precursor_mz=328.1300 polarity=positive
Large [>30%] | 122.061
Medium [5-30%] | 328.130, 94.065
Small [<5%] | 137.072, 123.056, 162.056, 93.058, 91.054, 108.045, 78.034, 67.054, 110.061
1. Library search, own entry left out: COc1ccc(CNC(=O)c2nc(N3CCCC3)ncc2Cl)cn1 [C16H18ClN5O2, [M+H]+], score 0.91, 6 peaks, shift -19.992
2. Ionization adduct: [M+H]+
3. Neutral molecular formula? C17H17N3O4
4. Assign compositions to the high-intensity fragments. 137.072 C7H9N2O+; 122.061 C7H8NO+; 94.065 C6H8N+
5. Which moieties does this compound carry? amide, methoxy, benzene ring, pyridine
6. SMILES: COc1ccc(CNC(=O)C(C)n2c(=O)oc3ccccc32)cn1
7. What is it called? N-[(6-methoxypyridin-3-yl)methyl]-2-(2-oxo-2,3-dihydro-1,3-benzoxazol-3-yl)propanamide
8. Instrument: Bruker timsTOF Pro 2
9. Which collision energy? stepped 20/40/60 eV
10. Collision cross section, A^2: 175.9
